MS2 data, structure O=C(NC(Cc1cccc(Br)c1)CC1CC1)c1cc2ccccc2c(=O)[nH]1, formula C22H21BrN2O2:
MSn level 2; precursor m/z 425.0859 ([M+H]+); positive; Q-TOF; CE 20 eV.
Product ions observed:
mz <- c(144.045, 157.101, 158.110, 168.966, 171.056, 172.040, 189.066, 194.980, 237.027, 351.997, 369.023, 425.085)
h <- c(6, 3, 6, 7, 6, 100, 71, 5, 3, 7, 64, 75)
assignment <- c("C9H6NO+", "C12H13+", "C12H14+", "C7H6Br+", "C10H7N2O+", "C10H6NO2+", "C10H9N2O2+", "C9H8Br+", "C12H14Br+", "C18H11BrNO2+", "C18H14BrN2O2+", "C22H22BrN2O2+")
CCS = 192.6
